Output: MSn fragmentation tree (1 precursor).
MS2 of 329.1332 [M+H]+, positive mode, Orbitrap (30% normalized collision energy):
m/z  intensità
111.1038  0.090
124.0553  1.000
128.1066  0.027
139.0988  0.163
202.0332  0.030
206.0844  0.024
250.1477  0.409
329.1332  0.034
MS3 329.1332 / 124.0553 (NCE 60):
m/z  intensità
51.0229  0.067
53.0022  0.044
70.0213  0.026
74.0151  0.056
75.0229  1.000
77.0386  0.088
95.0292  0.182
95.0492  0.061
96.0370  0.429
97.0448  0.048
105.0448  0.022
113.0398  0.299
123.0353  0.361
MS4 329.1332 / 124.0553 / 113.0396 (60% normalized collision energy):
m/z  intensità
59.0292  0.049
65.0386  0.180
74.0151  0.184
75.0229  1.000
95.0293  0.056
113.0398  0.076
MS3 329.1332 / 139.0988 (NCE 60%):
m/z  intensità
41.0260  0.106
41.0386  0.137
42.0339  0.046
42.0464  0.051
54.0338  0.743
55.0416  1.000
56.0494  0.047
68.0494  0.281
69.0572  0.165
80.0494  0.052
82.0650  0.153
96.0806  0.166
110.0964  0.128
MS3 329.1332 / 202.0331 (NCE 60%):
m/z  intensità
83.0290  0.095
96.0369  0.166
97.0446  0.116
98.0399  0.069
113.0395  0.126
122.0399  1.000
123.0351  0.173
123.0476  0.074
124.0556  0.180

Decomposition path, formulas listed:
C15H22FN2O3S+, minus C8H15NO3S gives C7H7FN+
C15H22FN2O3S+, minus C7H9FNO2S gives C8H13NO+
C15H22FN2O3S+, minus C7H13NO gives C8H9FNO2S+
- Formula: C15H21FN2O3S
- Which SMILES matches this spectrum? CC1CCN(C(=O)CN(c2cccc(F)c2)S(C)(=O)=O)CC1
